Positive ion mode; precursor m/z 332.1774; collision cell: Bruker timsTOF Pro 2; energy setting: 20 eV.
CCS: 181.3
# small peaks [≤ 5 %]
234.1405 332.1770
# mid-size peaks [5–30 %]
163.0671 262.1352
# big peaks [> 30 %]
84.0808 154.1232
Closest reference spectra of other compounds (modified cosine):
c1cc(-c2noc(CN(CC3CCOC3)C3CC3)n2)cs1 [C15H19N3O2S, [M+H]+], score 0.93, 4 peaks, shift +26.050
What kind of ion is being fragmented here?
[M+H]+
Monoisotopic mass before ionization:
331.1696
Candidate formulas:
C10H24ClF2N7O (+0.7 ppm), C12H28Cl2FN5 (-1.4 ppm), C18H22FN3O2 (+1.6 ppm), C11H19F2N9O (+6.2 ppm), C13H28F2NO4P (-6.9 ppm); 34 CHNOPSFCl formulas within 10 ppm
Write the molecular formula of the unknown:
C18H22FN3O2
What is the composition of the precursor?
C18H23FN3O2+
Assign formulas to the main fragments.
163.0671 C9H8FN2+, 154.1232 C9H16NO+, 84.0808 C5H10N+
Give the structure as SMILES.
C1CC1N(Cc1nc(-c2ccc(C)c(F)c2)no1)CC1CCOC1
